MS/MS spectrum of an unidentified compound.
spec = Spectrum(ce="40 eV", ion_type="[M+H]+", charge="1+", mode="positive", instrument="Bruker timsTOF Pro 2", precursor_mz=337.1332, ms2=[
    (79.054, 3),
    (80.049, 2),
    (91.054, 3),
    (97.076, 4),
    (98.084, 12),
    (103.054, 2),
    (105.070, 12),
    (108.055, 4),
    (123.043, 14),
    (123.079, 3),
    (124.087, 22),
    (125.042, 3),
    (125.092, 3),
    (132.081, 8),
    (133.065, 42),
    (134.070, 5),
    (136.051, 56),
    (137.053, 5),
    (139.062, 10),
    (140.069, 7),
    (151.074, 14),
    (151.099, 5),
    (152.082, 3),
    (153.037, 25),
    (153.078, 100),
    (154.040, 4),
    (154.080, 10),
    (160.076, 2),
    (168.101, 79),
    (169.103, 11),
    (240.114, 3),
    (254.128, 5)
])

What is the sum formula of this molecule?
C15H20N4O3S
Translate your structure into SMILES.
CCc1cccc(S(=O)(=O)Nc2c(C(C)C)n[nH]c2C(N)=O)c1
